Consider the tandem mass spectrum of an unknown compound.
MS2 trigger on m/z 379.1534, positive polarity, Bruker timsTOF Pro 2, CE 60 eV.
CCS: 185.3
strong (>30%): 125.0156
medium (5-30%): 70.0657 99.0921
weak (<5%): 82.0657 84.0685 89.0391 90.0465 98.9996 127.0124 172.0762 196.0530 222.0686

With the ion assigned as [M+H]+, the free molecule has mass 379.1534 - 1.0073 = 378.1461.
Against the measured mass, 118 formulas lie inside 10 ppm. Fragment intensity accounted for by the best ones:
C18H23ClN4O3 +0.7 ppm, 100%
C17H23N4O4P +1.1 ppm, 100%
C16H19FN6O4 +2.5 ppm, 100%
C14H24F2N6S2 -2.8 ppm, 100%
C16H22N6O3S -3.4 ppm, 100%
Fragment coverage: C18H23ClN4O3 equals C17H23N4O4P. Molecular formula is C18H23ClN4O3 (+0.7 ppm, RDBE 9).
Candidate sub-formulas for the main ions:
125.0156 C7H6Cl+, loss of C11H18N4O3; chlorobenzyl
99.0921 C5H11N2+, loss of C13H13ClN2O3
89.0391 C7H5+, loss of C11H19ClN4O3
84.0685 C4H8N2+, loss of C14H16ClN2O3
70.0657 C4H8N+, loss of C14H16ClN3O3
Give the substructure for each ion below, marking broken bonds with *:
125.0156 *Cc1ccccc1Cl
99.0921 *CN1CCN(*)CC1
89.0391 *Cc1ccccc1*
84.0685 *N1CCN(*)CC1
These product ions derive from COC(C)c1noc(CN2CCN(C(=O)Cc3ccccc3Cl)CC2)n1, molecular formula C18H23ClN4O3.
